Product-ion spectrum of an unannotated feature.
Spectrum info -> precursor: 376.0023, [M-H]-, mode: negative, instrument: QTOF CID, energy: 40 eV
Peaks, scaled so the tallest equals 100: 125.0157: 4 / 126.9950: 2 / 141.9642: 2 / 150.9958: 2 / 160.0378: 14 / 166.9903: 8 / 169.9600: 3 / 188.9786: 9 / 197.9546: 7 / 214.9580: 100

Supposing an [M-H]- ion, M works out to 376.0023 + 1.0073 = 377.0096 Da.
Mass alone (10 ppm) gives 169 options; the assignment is C15H11ClF3NO3S, error -1.2 ppm, RDBE 9.
Top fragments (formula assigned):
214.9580 C8H4ClO3S-, loss of C7H6F3N
197.9546 C8H3ClO2S-, loss of C7H7F3NO
188.9786 C7H6ClO2S-, loss of C8H4F3NO
160.0378 C7H5F3N-, loss of C8H5ClO3S
Product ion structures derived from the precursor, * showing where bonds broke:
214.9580 *C(=O)CS(=O)(=O)c1ccc(Cl)cc1
188.9786 *CS(=O)(=O)c1ccc(Cl)cc1
160.0378 *Nc1ccc(C(F)(F)F)cc1
All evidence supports C15H11ClF3NO3S with the connectivity O=C(CS(=O)(=O)c1ccc(Cl)cc1)Nc1ccc(C(F)(F)F)cc1.
A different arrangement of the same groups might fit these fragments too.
